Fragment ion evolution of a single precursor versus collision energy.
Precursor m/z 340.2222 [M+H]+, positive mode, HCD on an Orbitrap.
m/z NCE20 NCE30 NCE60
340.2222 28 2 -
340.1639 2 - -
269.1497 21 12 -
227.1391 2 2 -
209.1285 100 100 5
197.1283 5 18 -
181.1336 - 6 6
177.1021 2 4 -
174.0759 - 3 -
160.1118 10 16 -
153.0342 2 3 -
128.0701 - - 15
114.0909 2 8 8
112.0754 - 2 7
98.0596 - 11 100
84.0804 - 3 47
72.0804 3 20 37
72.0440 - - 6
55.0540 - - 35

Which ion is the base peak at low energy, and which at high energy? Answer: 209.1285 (C11H17N2O2+) and 98.0596 (C5H8NO+), respectively.
Write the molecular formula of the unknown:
C17H29N3O4
Propose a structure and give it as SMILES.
CC(C)N(CCC(=O)O)C(=O)C1CCCN(C(=O)N2CCCC2)C1
